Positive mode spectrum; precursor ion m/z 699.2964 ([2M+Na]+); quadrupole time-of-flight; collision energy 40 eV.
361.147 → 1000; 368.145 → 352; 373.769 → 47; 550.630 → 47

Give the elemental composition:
C19H19FN4O
